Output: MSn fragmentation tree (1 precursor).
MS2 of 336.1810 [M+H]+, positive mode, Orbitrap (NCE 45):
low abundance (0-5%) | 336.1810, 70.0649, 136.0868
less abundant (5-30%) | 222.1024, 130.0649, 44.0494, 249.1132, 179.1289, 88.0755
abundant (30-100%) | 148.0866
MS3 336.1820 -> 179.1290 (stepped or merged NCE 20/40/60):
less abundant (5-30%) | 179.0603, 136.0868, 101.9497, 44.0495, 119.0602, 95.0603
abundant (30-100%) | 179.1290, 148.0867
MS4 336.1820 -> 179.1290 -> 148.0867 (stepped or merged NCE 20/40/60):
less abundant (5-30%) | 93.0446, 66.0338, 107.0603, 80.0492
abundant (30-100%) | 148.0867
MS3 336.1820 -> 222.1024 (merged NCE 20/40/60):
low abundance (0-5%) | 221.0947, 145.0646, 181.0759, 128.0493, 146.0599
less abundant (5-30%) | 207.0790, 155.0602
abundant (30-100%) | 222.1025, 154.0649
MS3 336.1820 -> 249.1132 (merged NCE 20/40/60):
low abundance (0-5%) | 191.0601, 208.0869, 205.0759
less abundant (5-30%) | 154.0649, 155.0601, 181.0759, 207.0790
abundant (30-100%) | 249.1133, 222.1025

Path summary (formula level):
C19H22N5O+ -(C10H7NO)-> C9H15N4+ -(CH5N)-> C8H10N3+
C19H22N5O+ -(C5H10N2O)-> C14H12N3+
formula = C19H21N5O
smiles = Cc1ccc(N2CC(N(C)C(=O)Cc3c[nH]c4ccccc34)C2)nn1
name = 2-(1H-indol-3-yl)-N-methyl-N-[1-(6-methylpyridazin-3-yl)azetidin-3-yl]acetamide
